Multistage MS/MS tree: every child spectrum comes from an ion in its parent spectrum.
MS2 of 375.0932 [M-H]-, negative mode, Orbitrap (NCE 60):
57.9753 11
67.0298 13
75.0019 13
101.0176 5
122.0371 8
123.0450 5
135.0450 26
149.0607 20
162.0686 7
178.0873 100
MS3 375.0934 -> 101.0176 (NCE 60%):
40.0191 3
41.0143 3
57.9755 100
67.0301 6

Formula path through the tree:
C19H20ClN2O2S- -(C16H15ClO2)-> C3H5N2S-
formula	C19H21ClN2O2S
class	Organoheterocyclic compounds > Benzazepines
smiles	c1c(O)c(O)cc2c1CCCN(C(=S)NCCc1ccc(Cl)cc1)C2
name	TO0A0464
